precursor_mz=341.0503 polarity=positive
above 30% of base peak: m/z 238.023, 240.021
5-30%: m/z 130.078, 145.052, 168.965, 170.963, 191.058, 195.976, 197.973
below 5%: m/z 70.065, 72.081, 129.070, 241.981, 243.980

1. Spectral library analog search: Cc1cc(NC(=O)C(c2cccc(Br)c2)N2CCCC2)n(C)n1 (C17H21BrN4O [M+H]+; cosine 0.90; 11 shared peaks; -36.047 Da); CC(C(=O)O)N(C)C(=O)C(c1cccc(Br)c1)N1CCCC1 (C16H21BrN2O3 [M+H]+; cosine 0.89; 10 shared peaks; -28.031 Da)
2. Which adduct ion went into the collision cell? [M+H]+
3. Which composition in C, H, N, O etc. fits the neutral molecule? C14H17BrN2O3
4. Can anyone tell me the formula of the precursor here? C14H18BrN2O3+
5. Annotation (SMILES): O=C(O)CNC(=O)C(c1cccc(Br)c1)N1CCCC1
6. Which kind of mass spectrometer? Bruker timsTOF Pro 2
7. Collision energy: 40 eV
8. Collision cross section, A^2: 171.9
